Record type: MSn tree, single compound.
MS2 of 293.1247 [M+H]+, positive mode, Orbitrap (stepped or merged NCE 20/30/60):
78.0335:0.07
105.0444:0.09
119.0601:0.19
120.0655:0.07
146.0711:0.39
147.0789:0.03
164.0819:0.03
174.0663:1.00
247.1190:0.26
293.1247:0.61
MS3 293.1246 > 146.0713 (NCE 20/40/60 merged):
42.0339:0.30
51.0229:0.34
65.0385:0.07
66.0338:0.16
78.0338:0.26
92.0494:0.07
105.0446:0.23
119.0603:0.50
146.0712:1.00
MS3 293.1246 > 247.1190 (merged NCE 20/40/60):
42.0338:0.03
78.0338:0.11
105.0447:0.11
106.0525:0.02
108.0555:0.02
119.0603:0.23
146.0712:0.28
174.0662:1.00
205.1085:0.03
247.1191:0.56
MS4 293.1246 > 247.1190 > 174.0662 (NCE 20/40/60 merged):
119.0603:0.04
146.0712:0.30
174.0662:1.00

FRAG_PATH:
C13H17N4O4+ -(C5H9NO4)-> C8H8N3+
C13H17N4O4+ -(CH2O2)-> C12H15N4O2+ -(C3H7NO)-> C9H8N3O+
1. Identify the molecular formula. C13H16N4O4
2. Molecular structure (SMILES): Cc1cc2ncc(C(=O)NCC(C)(O)C(=O)O)c(C)n2n1
